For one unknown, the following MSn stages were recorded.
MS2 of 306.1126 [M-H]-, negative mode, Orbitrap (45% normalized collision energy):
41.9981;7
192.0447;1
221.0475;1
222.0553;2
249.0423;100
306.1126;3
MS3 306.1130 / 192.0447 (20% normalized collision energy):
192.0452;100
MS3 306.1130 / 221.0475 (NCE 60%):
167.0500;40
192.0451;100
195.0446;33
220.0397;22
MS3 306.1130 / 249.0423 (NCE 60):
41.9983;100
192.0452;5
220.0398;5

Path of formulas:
C19H16NO3-, minus C6H10O2 gives C13H6NO-
C19H16NO3-, minus C5H9O gives C14H7NO2-
C19H16NO3-, minus C4H9 gives C15H7NO3-
Anyone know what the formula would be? C19H17NO3. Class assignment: Phenanthraquinones. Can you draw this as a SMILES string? CC(C)(C)C(=O)Nc1ccc2c(c1)C(=O)C(=O)c1ccccc1-2. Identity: Propanamide, N-(9,10-dihydro-9,10-dioxo-2-phenanthrenyl)-2,2-dimethyl-.
